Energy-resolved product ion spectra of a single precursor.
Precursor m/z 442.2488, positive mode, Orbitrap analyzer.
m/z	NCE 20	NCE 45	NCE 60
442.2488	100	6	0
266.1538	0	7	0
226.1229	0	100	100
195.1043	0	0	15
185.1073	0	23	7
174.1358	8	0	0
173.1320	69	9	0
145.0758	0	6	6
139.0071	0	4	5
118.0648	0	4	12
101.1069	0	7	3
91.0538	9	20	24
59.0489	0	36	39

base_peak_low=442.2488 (C28H32N3O2+); base_peak_high=226.1229 (C15H16NO+)
Adduct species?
[M+H-H2O]+
Deduce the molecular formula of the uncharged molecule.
C28H33N3O3
Top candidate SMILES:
COCc1ccc(-c2ccc(N(CC(N)C(C)OC)C(=O)C3CC3c3ccccn3)cc2)cc1
